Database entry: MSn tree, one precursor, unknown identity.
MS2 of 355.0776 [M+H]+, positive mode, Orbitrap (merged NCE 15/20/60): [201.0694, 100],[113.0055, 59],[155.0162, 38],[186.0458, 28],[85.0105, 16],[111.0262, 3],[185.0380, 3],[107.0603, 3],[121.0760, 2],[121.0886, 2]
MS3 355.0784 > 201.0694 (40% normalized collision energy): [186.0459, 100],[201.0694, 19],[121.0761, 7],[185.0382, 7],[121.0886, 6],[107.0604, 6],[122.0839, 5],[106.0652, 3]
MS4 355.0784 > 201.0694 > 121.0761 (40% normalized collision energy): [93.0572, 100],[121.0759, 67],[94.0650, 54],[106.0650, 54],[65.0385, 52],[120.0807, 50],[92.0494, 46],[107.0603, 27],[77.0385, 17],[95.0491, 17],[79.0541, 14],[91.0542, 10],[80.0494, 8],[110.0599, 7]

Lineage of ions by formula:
C15H19N2O4S2+ -(C7H6O2S)-> C8H13N2O2S+
formula	C15H18N2O4S2
smiles	CN(C)c1cccc(S(=O)(=O)NC(CC(=O)O)c2cccs2)c1
